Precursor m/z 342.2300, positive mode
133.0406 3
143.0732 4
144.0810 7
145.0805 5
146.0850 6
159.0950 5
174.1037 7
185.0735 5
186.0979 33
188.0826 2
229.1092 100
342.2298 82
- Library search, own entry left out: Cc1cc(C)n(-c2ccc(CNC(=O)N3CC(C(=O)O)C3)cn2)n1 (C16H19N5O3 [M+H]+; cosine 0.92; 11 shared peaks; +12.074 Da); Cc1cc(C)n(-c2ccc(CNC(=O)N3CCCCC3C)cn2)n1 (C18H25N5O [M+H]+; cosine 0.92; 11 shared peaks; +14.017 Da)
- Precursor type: [M+H]+
- Candidate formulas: C11H29ClFN9 (+2.6 ppm), C13H29F2N5O3 (-3.3 ppm), C19H27N5O (+3.4 ppm), C19H35NS2 (+4.8 ppm), C18H31NO5 (+7.3 ppm); 17 CHNOPSFCl formulas within 10 ppm
- Assigned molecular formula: C19H27N5O
- What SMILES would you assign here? Cc1cc(C)n(-c2ccc(CNC(=O)N(C)CC3CCCC3)cn2)n1
- Substance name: 3-(cyclopentylmethyl)-1-{[6-(3,5-dimethyl-1H-pyrazol-1-yl)pyridin-3-yl]methyl}-3-methylurea
- MS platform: Bruker timsTOF Pro 2
- CE: 20/40/60 eV combined
- Collision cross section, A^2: 193.1
